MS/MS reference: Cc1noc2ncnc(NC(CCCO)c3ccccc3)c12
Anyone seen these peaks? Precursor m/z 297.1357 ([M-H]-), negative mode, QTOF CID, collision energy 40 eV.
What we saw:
strong (>30%): 237.0778 223.0623 148.0387
medium (5-30%): 198.0672 161.0468 147.0312 106.0400
weak (<5%): 212.0829
